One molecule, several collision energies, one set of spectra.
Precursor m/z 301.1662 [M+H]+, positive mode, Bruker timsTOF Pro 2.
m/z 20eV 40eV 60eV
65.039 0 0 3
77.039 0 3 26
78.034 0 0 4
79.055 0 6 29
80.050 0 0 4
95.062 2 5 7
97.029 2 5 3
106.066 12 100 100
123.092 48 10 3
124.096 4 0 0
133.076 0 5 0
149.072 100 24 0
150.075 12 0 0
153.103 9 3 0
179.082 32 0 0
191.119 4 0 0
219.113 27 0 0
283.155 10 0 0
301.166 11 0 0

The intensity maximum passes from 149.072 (C8H9N2O+) at low energy to 106.066 (C7H8N+) at high energy.
FRAGMENTS: 219.113 C12H15N2O2+; 179.082 C9H11N2O2+; 149.072 C8H9N2O+; 123.092 C7H11N2+; 106.066 C7H8N+; 77.039 C6H5+
FORMULA: C16H20N4O2
SMILES: Cc1cccnc1CNC(=O)C1CCOC1c1cnn(C)c1
NAME: (2S,3S)-2-(1-methyl-1H-pyrazol-4-yl)-N-[(3-methylpyridin-2-yl)methyl]oxolane-3-carboxamide
